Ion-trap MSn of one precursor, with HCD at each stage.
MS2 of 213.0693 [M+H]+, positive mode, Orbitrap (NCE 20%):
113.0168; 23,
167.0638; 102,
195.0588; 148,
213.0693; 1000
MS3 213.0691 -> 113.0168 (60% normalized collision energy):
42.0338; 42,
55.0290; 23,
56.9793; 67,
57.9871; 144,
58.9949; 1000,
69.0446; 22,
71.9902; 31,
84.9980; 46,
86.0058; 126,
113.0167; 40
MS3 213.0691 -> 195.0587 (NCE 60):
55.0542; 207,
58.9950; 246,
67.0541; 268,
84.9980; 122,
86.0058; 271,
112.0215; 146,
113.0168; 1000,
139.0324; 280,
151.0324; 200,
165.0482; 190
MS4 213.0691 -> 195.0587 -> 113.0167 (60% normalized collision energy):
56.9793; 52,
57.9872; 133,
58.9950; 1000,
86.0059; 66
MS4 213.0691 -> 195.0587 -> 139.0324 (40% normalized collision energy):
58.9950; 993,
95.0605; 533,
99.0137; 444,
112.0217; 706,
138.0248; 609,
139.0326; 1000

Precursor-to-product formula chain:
C9H13N2O2S+ -(C5H8O2)-> C4H5N2S+
C9H13N2O2S+ -(H2O)-> C9H11N2OS+ -(C5H6O)-> C4H5N2S+
C9H13N2O2S+ -(H2O)-> C9H11N2OS+ -(C3H4O)-> C6H7N2S+
Formula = C9H12N2O2S
Smiles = O=C(O)C1CCN(c2nccs2)CC1
Name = 1-(1,3-thiazol-2-yl)piperidine-4-carboxylic Acid
